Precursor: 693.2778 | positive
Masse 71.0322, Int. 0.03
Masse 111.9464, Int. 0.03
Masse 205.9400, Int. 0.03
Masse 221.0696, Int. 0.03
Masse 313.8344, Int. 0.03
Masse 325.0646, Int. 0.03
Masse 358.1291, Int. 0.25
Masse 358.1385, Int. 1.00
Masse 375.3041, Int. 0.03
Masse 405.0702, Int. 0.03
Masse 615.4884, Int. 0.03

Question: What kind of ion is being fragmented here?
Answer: [2M+Na]+
Question: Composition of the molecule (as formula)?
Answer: C17H19F2N3O2
Question: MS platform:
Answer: Bruker timsTOF Pro 2
Question: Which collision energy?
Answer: 20 eV
Question: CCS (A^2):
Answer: 249.7
